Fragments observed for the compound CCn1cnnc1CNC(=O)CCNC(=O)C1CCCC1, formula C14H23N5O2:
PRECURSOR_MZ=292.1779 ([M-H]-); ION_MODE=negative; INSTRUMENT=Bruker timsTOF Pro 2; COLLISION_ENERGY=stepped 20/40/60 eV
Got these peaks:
# DOMINANT (> 30 %)
97.052,112.077,139.063,151.063,264.148,292.178
# INTERMEDIATE (5–30 %)
167.093,179.094
